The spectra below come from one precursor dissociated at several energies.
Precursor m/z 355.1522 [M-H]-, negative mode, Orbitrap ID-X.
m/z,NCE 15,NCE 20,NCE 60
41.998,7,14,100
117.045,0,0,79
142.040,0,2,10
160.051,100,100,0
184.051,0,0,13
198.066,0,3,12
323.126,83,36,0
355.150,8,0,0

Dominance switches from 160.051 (C8H6N3O-) to 41.998 (CNO-) across the collision energy range.
{"fragments": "323.126 C16H15N6O2-, 198.066 C11H8N3O-, 184.051 C10H6N3O-, 160.051 C8H6N3O-, 117.045 C7H5N2-, 41.998 CNO-", "formula": "C17H20N6O3", "smiles": "CCn1c(C2CC(OC)CN2C(=O)c2ccc3nccn3c2)n[nH]c1=O"}
